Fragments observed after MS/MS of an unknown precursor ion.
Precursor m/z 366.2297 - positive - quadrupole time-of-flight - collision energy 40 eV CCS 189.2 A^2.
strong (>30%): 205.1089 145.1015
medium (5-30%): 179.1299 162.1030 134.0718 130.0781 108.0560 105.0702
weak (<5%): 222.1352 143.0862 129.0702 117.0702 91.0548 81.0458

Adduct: [M+H]+. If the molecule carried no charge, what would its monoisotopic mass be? 365.2216. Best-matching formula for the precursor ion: C21H28N5O+. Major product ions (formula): 205.1089 C10H13N4O+, 179.1299 C9H15N4+, 162.1030 C9H12N3+, 145.1015 C11H13+, 134.0718 C7H8N3+, 130.0781 C10H10+, 108.0560 C5H6N3+, 105.0702 C8H9+. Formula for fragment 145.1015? C11H13+. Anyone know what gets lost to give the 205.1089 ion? C11H15N. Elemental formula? C21H27N5O. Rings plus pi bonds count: 11. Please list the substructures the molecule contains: urea; benzene ring; piperidine. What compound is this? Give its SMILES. Cc1ccc2c(c1)C(NC(=O)NC1CCN(c3cccnn3)CC1)CCC2.
